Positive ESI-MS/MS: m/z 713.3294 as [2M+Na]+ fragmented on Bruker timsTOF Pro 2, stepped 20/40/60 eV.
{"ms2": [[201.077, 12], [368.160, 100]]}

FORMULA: C18H23N3O4
